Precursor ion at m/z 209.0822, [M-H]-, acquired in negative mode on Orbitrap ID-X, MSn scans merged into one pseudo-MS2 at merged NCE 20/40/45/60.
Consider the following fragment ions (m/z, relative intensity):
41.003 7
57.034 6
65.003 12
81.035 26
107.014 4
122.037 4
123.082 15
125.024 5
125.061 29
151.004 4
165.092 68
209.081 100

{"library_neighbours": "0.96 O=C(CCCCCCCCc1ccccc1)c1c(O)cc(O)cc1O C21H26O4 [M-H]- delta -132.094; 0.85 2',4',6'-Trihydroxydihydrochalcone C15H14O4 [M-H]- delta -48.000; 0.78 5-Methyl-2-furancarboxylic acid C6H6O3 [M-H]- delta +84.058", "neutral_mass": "210.0892", "candidate_formulas": "C11H14O4 (+1.3 ppm), C9H16F2OS (+2.3 ppm), C8H15FO5 (-4.2 ppm)", "formula": "C11H14O4", "fragments": "165.092 C10H13O2-; 125.061 C7H9O2-; 125.024 C6H5O3-; 81.035 C5H5O-; 41.003 C2HO-", "smiles": "CC(C)CC(=O)c1c(O)cc(O)cc1O", "name": "phlorisovalerophenone"}
